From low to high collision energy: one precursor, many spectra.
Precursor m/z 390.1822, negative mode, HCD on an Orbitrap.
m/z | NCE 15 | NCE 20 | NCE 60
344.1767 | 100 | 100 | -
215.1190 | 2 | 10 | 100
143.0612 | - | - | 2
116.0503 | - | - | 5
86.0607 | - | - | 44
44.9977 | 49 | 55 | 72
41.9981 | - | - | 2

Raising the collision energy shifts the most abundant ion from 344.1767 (C22H22N3O-) to 215.1190 (C13H15N2O-).
Selected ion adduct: [M+HCOO]-. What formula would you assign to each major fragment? 344.1767 C22H22N3O-; 215.1190 C13H15N2O-; 86.0607 C4H8NO-. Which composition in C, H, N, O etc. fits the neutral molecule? C22H23N3O. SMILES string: [nH]1ccc2c(CN(Cc3cccc4[nH]ccc34)C(=O)CCC)cccc12.
